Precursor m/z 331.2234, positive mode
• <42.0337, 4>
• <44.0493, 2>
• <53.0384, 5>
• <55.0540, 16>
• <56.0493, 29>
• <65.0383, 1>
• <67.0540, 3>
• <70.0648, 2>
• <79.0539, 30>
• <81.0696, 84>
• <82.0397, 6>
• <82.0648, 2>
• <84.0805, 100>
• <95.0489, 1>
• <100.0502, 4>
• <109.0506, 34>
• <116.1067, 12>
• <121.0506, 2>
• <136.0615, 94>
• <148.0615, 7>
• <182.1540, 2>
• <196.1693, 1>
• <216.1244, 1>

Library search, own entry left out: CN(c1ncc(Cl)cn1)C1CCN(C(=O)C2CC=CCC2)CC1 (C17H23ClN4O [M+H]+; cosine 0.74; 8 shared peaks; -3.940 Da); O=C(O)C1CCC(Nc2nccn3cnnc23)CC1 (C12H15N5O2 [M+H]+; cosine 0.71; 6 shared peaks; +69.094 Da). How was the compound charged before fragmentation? [M+H]+. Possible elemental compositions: C22H28F2 (+0.7 ppm), C16H30N2O5 (+2.0 ppm), C17H26N6O (-2.1 ppm), C19H29F3O (-2.8 ppm), C19H35ClS (+4.0 ppm); 8 CHNOPSFCl formulas within 5 ppm. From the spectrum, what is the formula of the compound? C17H26N6O. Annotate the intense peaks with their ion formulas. 148.0615 C6H6N5+, 136.0615 C5H6N5+, 116.1067 C6H14NO+, 84.0805 C5H10N+, 81.0696 C6H9+, 79.0539 C6H7+, 56.0493 C3H6N+, 55.0540 C4H7+. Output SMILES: COC1CCN(C2(CNc3cncc4ncnn34)CCCC2)CC1. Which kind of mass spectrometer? Orbitrap ID-X. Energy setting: NCE 60.
